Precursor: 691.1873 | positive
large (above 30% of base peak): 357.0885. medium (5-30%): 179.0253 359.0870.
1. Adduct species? [2M+Na]+
2. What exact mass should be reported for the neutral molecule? 334.0987
3. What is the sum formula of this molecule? C16H18N2O4S
4. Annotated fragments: 179.0253 C6H8N2NaOS+
5. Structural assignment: COc1ccc(C(CC(=O)O)NC(=O)CCc2nccs2)cc1
6. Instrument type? Bruker timsTOF Pro 2
7. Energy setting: 40 eV
8. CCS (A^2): 263.4
